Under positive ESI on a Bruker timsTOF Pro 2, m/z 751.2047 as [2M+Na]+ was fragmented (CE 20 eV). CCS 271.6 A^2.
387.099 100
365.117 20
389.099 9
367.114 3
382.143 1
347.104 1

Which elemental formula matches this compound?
C17H20N2O5S
Fragment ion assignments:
387.099 C17H20N2NaO5S+
